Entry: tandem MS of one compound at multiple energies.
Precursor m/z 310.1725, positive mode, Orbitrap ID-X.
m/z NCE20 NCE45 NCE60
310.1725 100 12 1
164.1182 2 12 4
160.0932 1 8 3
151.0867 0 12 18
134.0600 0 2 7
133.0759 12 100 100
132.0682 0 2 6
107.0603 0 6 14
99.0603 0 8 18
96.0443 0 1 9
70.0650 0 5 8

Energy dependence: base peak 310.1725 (C16H22F2N3O+) at low CE -> 133.0759 (C8H9N2+) at high CE.
Determine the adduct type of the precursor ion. [M+H]+. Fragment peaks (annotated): 164.1182 C9H14N3+, 151.0867 C8H11N2O+, 133.0759 C8H9N2+, 107.0603 C6H7N2+, 99.0603 C6H8F+. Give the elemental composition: C16H21F2N3O. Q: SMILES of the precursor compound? CN(C(=O)C1CCC(F)(F)CC1)C1CN(c2ccccn2)C1.
